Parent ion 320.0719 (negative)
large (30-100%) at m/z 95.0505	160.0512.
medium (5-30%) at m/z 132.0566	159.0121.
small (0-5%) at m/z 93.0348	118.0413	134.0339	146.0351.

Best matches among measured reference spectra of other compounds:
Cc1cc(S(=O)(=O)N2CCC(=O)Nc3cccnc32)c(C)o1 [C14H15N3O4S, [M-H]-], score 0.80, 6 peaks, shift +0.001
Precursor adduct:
[M-H]-
Candidate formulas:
C14H15N3O4S (+2.6 ppm), C17H12ClN5 (+3.3 ppm), C7H15F3N5O4P (-6.8 ppm), C9H19ClF2N3O3P (-9.0 ppm); 72 CHNOPSFCl formulas within 10 ppm
What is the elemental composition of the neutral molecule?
C14H15N3O4S
Formula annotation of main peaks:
160.0512 C8H6N3O-, 159.0121 C6H7O3S-, 132.0566 C7H6N3-, 95.0505 C6H7O-, 93.0348 C6H5O-
Rings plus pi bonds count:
9
Which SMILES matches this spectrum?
Cc1cc(S(=O)(=O)N2c3ncccc3NC(=O)C2C)c(C)o1
Which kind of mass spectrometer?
Bruker timsTOF Pro 2
Collision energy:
40 eV
Collision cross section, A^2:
165.8
